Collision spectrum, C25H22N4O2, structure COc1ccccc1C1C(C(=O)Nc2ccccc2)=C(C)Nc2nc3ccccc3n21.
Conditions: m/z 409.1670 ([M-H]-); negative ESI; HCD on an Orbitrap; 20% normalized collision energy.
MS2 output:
**abundant** 290.129 [C18H16N3O-]	301.109 [C18H13N4O-]	317.116 [C19H15N3O2-]	409.166 [C25H21N4O2-]
**less abundant** 182.072 [C11H8N3-]	211.074 [C12H9N3O-]	258.102 [C17H12N3-]	302.094 [C18H12N3O2-]	316.108 [C19H14N3O2-]
**low abundance** 92.050 [C6H6N-]	198.066 [C11H8N3O-]	377.140 [C24H17N4O-]
